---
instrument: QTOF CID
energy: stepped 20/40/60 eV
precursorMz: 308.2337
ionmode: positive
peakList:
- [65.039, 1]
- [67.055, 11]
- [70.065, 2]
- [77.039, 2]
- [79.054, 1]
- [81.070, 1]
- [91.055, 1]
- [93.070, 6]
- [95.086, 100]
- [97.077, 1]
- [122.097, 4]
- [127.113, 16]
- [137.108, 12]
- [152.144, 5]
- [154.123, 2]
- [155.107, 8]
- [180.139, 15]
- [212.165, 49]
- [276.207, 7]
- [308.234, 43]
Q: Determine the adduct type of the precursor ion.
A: [M+H]+
Q: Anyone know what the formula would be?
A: C17H29N3O2
Q: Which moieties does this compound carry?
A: amide, methoxy, pyrazole
Q: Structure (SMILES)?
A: COCCC1(C(=O)NC(C)Cn2nc(C)cc2C)CCCC1
